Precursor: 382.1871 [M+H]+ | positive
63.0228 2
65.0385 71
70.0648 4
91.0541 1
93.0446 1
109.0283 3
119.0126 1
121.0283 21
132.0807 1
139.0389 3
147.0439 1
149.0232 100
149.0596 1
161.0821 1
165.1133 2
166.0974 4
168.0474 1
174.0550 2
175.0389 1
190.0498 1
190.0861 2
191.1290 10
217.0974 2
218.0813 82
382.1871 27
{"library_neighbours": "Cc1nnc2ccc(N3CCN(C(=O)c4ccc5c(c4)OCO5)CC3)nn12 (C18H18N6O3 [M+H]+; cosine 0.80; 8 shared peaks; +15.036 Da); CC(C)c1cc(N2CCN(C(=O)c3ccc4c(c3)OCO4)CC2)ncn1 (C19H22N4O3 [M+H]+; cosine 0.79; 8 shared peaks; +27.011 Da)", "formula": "C20H23N5O3", "precursor_ion": "C20H24N5O3+", "fragments": "218.0813 C12H12NO3+, 191.1290 C10H15N4+, 149.0232 C8H5O3+, 121.0283 C7H5O2+, 65.0385 C5H5+", "smiles": "CCC1CN2C=NC(N3CCN(C(=O)c4ccc5c(c4)OCO5)CC3)=CC2=N1", "instrument": "Orbitrap ID-X, MSn scans merged into one pseudo-MS2", "collision_energy": "merged NCE 20/40/60"}
